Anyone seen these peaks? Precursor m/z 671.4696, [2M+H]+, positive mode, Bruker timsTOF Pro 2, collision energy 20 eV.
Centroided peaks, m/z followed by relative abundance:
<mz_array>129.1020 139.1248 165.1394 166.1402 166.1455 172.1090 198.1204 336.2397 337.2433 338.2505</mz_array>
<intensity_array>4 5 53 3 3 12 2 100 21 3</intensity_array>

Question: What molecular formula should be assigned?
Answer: C17H29N5O2
Question: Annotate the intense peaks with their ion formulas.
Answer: 336.2397 C17H30N5O2+; 172.1090 C7H14N3O2+; 165.1394 C10H17N2+; 139.1248 C8H15N2+; 129.1020 C6H13N2O+
Question: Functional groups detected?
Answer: amide; urea; pyrrolidine; pyrazole
Question: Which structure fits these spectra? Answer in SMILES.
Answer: Cc1nn(C(C)(C)C)cc1C(C)NC(=O)NCC(=O)N1CCCC1
